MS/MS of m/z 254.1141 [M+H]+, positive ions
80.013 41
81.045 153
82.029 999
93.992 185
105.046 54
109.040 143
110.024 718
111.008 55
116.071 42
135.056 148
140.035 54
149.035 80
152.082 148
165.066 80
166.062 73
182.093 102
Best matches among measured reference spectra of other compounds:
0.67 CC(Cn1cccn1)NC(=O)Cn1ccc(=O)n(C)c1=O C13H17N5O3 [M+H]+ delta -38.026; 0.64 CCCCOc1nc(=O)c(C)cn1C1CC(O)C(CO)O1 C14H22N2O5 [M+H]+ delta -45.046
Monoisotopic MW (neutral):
253.1063
What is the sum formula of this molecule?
C11H15N3O4
Major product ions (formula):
110.024 C5H4NO2+; 93.992 C4NO2+; 82.029 C4H4NO+
Sum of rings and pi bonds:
6
Identify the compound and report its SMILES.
COCc1nocc1C(=O)NC1CN(C(C)=O)C1
Instrument:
Bruker timsTOF Pro 2
Collision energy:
40 eV
CCS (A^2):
150.8
